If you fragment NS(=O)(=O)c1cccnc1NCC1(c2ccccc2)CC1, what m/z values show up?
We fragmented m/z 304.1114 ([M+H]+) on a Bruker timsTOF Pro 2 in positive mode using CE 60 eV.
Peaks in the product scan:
m/z (Th):
91.055, 103.055, 193.077, 115.055, 116.061, 207.092, 93.045, 167.074, 128.061, 77.040, 127.055, 166.065
Int.:
100, 48, 32, 28, 25, 21, 20, 19, 17, 17, 12, 11
